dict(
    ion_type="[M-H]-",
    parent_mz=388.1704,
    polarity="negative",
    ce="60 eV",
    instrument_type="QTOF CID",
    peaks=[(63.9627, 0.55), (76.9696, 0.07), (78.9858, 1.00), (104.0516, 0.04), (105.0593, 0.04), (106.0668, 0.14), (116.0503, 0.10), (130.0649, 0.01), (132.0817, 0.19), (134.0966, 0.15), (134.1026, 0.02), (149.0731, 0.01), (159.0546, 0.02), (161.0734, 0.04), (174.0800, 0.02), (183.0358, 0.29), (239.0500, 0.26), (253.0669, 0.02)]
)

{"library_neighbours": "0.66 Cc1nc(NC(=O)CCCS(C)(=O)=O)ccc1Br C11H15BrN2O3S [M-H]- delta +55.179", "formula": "C20H27N3O3S", "smiles": "c1(C(=O)NCCN(CC)c2ccccc2C)ccc(C)c(NS(C)(=O)=O)c1", "name": "N-{2-[ethyl(2-methylphenyl)amino]ethyl}-3-methanesulfonamido-4-methylbenzamide"}
